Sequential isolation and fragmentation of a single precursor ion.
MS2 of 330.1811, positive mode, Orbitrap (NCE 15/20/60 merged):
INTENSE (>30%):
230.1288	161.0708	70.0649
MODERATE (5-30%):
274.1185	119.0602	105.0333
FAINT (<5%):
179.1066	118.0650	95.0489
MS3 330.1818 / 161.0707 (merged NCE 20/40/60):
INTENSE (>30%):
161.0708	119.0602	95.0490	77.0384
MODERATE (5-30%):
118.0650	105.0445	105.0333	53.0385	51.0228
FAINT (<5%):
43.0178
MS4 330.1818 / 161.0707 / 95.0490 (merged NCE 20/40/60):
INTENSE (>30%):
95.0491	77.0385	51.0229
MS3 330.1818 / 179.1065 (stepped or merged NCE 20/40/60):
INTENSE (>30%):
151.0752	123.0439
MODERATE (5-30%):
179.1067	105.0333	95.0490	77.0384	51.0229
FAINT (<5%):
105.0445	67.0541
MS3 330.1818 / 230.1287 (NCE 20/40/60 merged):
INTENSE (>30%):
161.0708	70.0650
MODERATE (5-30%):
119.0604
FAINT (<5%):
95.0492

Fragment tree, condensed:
C18H24N3O3+, minus C9H15NO2 gives C9H9N2O+, minus C3H2N2 gives C6H7O+
C18H24N3O3+, minus C5H8O2 gives C13H16N3O+
1. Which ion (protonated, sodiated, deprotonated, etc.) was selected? [M+H]+
2. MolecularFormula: C18H23N3O3
3. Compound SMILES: n1nc(CC2CCCN2C(=O)OC(C)(C)C)oc1-c1ccccc1
